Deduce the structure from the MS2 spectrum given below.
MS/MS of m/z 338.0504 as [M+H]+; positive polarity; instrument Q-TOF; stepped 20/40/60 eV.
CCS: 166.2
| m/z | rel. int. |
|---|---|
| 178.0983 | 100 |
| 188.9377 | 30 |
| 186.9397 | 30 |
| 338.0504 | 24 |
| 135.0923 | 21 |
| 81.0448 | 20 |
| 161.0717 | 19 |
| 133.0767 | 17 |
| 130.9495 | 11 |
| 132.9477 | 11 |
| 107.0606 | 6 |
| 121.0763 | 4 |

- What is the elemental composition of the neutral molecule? C14H16BrN3O2
- Structure, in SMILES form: c1(Br)cc(C)c(C(=O)N2CCCC(c3ccn[nH]3)C2)o1
